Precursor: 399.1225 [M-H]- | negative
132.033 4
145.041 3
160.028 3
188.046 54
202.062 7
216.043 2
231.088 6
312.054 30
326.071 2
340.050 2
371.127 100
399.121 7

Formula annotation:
C20H21ClN4O3
Exercise: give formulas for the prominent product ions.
371.127 C19H20ClN4O2-; 312.054 C16H11ClN3O2-; 231.088 C11H11N4O2-; 202.062 C10H8N3O2-; 188.046 C9H6N3O2-
Translate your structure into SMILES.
CN(C)CCN(Cc1ccc(Cl)cc1)C(=O)c1ccc2[nH]c(=O)c(=O)[nH]c2c1
Instrument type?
Bruker timsTOF Pro 2
CE:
40 eV
CCS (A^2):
259.8
